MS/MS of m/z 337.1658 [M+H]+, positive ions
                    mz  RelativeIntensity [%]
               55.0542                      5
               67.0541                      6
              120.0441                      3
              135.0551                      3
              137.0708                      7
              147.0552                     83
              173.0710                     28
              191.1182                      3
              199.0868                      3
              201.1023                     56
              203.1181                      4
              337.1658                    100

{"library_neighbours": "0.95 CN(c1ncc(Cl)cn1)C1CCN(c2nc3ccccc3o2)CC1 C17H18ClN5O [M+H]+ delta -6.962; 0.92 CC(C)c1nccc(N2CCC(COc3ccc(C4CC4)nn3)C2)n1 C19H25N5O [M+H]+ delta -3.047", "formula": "C19H20N4O2", "fragments": "203.1181 C12H15N2O+; 201.1023 C12H13N2O+; 173.0710 C10H9N2O+; 147.0552 C8H7N2O+; 137.0708 C7H9N2O+; 135.0551 C7H7N2O+; 67.0541 C5H7+; 55.0542 C4H7+", "smiles": "c1ccc2oc(N3CCC(COc4ccc(C5CC5)nn4)C3)nc2c1", "instrument": "Orbitrap ID-X", "collision_energy": "merged NCE 20/45/60"}
